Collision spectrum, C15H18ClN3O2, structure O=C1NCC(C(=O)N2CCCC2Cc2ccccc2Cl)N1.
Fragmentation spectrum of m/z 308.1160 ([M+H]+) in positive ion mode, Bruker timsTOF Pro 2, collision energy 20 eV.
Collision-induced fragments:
strong (>30%): 196.089 [C11H15ClN+] 279.090 [C14H16ClN2O2+] 308.116 [C15H19ClN3O2+]
medium (5-30%): 85.040 [C3H5N2O+] 125.016 [C7H6Cl+] 130.062 [C4H8N3O2+] 179.063 [C11H12Cl+] 291.089 [C15H16ClN2O2+]
weak (<5%): 101.034 [C3H5N2O2+] 235.100 [C13H16ClN2+]
CCS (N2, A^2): 166.3
